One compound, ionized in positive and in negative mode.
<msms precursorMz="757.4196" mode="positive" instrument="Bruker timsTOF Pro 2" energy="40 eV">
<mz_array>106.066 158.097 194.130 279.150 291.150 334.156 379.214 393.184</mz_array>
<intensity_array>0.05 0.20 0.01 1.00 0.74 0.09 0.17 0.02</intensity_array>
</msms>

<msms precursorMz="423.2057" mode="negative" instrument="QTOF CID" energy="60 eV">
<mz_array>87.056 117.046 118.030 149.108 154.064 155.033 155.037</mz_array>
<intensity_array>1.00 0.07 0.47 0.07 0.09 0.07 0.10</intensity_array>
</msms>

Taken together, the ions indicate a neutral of 378.2062 from 757.4196 as [2M+H]+, 378.2075 from 423.2057 as [M+HCOO]-.
1. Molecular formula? C22H26N4O2
2. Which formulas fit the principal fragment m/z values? from the [M+HCOO]- precursor, 154.064 C11H8N-; 149.108 C9H13N2-; 118.030 C7H4NO-; 117.046 C7H5N2-; 87.056 C3H7N2O-
3. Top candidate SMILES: CCNC(=O)NCc1ccc(NC(=O)Cc2cn(CC)c3ccccc23)cc1
